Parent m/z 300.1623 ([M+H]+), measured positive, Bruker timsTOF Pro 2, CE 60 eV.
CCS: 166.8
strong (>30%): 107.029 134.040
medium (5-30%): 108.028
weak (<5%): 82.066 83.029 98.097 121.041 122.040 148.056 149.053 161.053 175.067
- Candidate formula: C16H18FN5
- Canonical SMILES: N#Cc1cc(F)ccc1CN1CCCC(Cn2ccnn2)C1
